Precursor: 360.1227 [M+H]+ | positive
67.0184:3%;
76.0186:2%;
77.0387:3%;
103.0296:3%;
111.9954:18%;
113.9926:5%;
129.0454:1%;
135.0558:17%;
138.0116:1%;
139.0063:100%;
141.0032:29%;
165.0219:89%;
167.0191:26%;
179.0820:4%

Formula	C17H18ClN5O2
Groups	amide; pyridine; imidazole; pyrazole; aryl chloride
Smiles	CC1Cc2c(C(=O)NCc3cn4cc(Cl)ccc4n3)n[nH]c2C(C)O1
Instrument	Bruker timsTOF Pro 2
Collision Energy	60 eV
Ccs	190.2
